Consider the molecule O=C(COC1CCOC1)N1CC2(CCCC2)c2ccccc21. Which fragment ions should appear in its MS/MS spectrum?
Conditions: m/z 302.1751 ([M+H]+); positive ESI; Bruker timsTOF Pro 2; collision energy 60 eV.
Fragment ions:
Big peaks (>30%): 144.081 [C10H10N+]; 130.066 [C9H8N+]; 118.066 [C8H8N+]; 106.066 [C7H8N+]
Mid-size peaks (5-30%): 186.128 [C13H16N+]; 174.129 [C12H16N+]; 143.073 [C10H9N+]; 132.081 [C9H10N+]; 91.055 [C7H7+]; 81.071 [C6H9+]; 79.055 [C6H7+]; 77.039 [C6H5+]
Ion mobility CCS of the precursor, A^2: 172.5
